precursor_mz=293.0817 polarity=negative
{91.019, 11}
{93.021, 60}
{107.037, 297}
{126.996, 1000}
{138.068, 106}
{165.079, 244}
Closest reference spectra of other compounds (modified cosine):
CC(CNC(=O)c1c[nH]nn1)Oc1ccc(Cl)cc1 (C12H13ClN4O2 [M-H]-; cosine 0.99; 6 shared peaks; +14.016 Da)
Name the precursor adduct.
[M-H]-
From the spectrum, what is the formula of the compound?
C13H15ClN4O2
Which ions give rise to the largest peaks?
165.079 C7H9N4O-, 126.996 C6H4ClO-, 107.037 C4H3N4-
Identify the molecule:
N-[2-(2-chlorophenoxy)butyl]-1H-1,2,3-triazole-4-carboxamide
Inferred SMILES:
CCC(CNC(=O)c1c[nH]nn1)Oc1ccccc1Cl
Which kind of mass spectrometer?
Bruker timsTOF Pro 2
CE:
40 eV
Collision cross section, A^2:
173.1
